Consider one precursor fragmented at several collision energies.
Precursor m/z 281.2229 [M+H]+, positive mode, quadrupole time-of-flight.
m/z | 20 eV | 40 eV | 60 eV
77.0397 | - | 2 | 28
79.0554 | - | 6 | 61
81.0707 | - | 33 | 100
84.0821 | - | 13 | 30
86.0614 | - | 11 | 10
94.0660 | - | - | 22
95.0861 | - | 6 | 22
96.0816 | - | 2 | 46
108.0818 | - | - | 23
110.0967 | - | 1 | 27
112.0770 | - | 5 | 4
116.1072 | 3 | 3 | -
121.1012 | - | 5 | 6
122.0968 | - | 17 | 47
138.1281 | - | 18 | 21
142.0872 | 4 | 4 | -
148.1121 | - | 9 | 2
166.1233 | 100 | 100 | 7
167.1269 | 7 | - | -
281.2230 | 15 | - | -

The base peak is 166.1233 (C10H16NO+) when the collision energy is low and 81.0707 (C6H9+) when it is high.
Fragments: 166.1233 C10H16NO+; 138.1281 C9H16N+; 122.0968 C8H12N+; 110.0967 C7H12N+; 108.0818 C7H10N+; 96.0816 C6H10N+; 95.0861 C7H11+; 94.0660 C6H8N+
Formula: C16H28N2O2
Name: 1-(4-methoxypiperidine-1-carbonyl)-1-azaspiro[4.5]decane
Smiles: COC1CCN(C(=O)N2CCCC23CCCCC3)CC1
